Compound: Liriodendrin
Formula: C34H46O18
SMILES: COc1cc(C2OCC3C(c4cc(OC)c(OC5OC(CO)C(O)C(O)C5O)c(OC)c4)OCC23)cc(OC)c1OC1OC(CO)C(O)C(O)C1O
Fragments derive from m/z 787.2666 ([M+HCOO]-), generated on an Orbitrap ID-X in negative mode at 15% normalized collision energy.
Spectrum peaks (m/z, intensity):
strong (>30%): 417.1538 579.2078
weak (<5%): 161.0451
